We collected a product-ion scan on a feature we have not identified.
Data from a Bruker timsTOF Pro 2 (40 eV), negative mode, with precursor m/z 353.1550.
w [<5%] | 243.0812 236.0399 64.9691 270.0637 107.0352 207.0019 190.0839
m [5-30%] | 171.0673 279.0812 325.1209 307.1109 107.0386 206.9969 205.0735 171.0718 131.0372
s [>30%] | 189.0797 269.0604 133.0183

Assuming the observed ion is [M-H]-, M is 353.1550 + 1.0073 = 354.1623 Da.
Accurate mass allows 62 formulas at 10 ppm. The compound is C17H26N2O4S (+2.7 ppm, 6 rings plus double bonds).
Peak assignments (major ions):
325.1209 C15H21N2O4S-, loss of ethylene (C2H4)
307.1109 C15H19N2O3S-, loss of ethanol (C2H6O)
279.0812 C13H15N2O3S-, loss of C4H10O
269.0604 C11H13N2O4S-, loss of C6H12
243.0812 C10H15N2O3S-, loss of C7H10O
206.9969 C9H5NO3S-, loss of C8H20NO
189.0797 C11H11NO2-, loss of C6H14NO2S
64.9691 HO2S-, loss of C17H24N2O2
Interpreted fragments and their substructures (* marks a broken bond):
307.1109 *c1ccc(S(=O)(=O)N(CC)CC)cc1NC(=O)C1CCC1
189.0797 *Oc1ccc(*)cc1NC(=O)C1CCC1
Our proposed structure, CCOc1ccc(S(=O)(=O)N(CC)CC)cc1NC(=O)C1CCC1, matches the formula C17H26N2O4S.
